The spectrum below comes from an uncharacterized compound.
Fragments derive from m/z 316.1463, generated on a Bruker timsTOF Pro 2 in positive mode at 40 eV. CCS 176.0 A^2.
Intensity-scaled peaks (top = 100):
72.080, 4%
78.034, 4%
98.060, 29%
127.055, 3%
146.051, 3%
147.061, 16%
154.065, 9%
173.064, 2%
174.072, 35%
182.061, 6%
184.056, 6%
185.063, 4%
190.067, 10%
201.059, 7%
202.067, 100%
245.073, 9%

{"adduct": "[M+H]+", "precursor_ion": "C17H19FN3O2+", "fragments": "245.073 C13H10FN2O2+, 202.067 C12H9FNO+, 201.059 C12H8FNO+, 190.067 C11H9FNO+, 182.061 C12H8NO+, 174.072 C11H9FN+, 154.065 C11H8N+, 98.060 C5H8NO+", "neutral_losses": "C4H9N (pyrrolidine) to 245.073", "formula": "C17H18FN3O2", "rdbe": "10", "groups": "urea, benzene ring, pyridine, pyrrolidine, aryl fluoride", "smiles": "O=C(NCc1cccnc1Oc1cccc(F)c1)N1CCCC1"}
